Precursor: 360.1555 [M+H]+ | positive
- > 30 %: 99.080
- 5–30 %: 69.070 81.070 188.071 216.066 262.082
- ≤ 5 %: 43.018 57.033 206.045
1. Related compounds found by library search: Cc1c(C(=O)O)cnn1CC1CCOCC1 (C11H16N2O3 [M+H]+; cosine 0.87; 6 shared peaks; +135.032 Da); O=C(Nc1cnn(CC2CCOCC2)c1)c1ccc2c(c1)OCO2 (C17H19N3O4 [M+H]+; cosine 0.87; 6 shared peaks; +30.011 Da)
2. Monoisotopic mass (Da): 359.1481
3. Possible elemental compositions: C18H21N3O5 (+0.3 ppm), C11H27ClN5O4P (-1.9 ppm), C15H25ClF3NO3 (+2.0 ppm); 34 CHNOPSFCl formulas within 5 ppm
4. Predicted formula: C18H21N3O5
5. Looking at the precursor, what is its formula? C18H22N3O5+
6. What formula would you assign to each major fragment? 262.082 C12H12N3O4+; 99.080 C6H11O+; 81.070 C6H9+
7. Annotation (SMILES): Cc1c(C(=O)OCC2CCOCC2)nnn1-c1ccc2c(c1)OCCO2
8. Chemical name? (oxan-4-yl)methyl 1-(2,3-dihydro-1,4-benzodioxin-6-yl)-5-methyl-1H-1,2,3-triazole-4-carboxylate
9. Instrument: Orbitrap ID-X
10. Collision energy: 30% (normalized)
